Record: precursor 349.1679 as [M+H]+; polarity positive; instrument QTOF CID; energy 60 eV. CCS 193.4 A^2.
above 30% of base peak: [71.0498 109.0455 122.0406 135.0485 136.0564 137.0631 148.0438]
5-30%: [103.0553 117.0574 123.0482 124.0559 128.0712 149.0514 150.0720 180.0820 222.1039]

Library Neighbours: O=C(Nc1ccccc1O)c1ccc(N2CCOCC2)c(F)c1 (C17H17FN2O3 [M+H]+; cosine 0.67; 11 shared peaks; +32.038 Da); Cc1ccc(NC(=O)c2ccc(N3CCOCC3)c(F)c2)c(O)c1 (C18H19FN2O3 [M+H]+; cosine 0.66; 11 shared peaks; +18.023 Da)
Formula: C17H21FN4O3
Diagnostic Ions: 109.0455 = fluorobenzyl
Smiles: NCC1CCOC1c1nc(-c2ccc(N3CCOCC3)c(F)c2)no1
